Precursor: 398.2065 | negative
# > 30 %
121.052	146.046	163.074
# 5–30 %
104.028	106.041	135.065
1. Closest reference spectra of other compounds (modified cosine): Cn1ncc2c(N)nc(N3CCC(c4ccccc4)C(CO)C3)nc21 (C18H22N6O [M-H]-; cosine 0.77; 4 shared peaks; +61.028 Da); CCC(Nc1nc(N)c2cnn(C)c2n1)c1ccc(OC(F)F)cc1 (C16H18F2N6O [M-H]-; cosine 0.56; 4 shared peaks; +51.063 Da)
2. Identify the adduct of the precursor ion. [M-H]-
3. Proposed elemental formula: C18H25N9O2
4. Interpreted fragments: 163.074 C6H7N6-, 146.046 C6H4N5-, 106.041 C5H4N3-
5. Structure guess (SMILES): n1c(N)nc2c(cnn2C)c1NCC1CC(=O)N(CCOC)C1c1cnn(C)c1
6. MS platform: Bruker timsTOF Pro 2
7. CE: 60 eV
8. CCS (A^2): 195.0
